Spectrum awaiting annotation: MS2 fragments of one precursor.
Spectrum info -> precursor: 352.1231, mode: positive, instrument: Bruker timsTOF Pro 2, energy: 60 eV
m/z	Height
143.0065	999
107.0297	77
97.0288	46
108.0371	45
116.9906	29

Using [M+H]+, the arithmetic 352.1231 - 1.0073 gives 351.1158 Da for M.
Only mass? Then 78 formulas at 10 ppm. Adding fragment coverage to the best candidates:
C13H20F2N3O4P -0.4 ppm, 100%
C14H20ClF2N3O3 -0.9 ppm, 100%
C17H19ClFN3O2 +2.4 ppm, 100%
C16H19FN3O3P +2.9 ppm, 100%
Coverage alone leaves C17H19ClFN3O2 and C13H20F2N3O4P tied. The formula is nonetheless C17H19ClFN3O2 (+2.4 ppm, RDBE 9).
Interpreting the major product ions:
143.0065 C7H5ClF+, loss of C10H15N3O2
108.0371 C7H5F+, loss of C10H15ClN3O2
107.0297 C7H4F+, loss of C10H16ClN3O2
Portions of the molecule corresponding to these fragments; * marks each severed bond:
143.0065 *Cc1cccc(Cl)c1F
108.0371 *Cc1cccc(*)c1F
107.0297 *Cc1cccc(*)c1F
The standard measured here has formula C17H19ClFN3O2 and structure Fc1c(Cl)cccc1CNCC1CCOC1c1nc(C2CC2)no1.
